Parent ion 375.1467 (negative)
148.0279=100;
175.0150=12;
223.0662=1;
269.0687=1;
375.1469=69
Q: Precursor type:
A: [M-H]-
Q: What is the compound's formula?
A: C21H20N4O3
Q: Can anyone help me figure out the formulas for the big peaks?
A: 175.0150 C8H3N2O3-; 148.0279 C7H4N2O2-
Q: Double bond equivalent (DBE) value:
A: 14
Q: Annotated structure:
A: CC(C)c1c(C(=O)Nc2ccc3oc(=O)[nH]c3c2)cnn1Cc1ccccc1
Q: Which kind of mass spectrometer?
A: Bruker timsTOF Pro 2
Q: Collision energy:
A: 40 eV
Q: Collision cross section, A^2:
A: 187.1
